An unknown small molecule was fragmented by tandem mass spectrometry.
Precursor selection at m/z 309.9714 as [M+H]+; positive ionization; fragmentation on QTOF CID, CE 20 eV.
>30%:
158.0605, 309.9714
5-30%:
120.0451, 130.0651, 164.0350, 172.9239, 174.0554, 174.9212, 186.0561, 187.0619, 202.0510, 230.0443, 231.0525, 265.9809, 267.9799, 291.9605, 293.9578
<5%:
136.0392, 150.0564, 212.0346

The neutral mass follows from [M+H]+ as 309.9714 - 1.0073 = 308.9641 Da.
The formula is C12H8BrNO4 (+1.5 ppm, RDBE 9).
Product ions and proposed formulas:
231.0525 C12H9NO4+, loss of a bromine radical (Br)
202.0510 C11H8NO3+, loss of CHBrO
172.9239 C5H2BrO2+, loss of C7H7NO2
164.0350 C8H6NO3+, loss of C4H3BrO
158.0605 C10H8NO+, loss of C2HBrO3
Fragments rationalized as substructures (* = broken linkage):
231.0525 *c1cc(C(=O)Nc2ccc(C(=O)O)cc2)co1
172.9239 *C(=O)c1coc(Br)c1
164.0350 *C(=O)Nc1ccc(C(=O)O)cc1
Everything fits 4-(5-bromofuran-3-amido)benzoic acid, C12H8BrNO4, SMILES c1c(C(=O)Nc2ccc(C(=O)O)cc2)coc1Br.
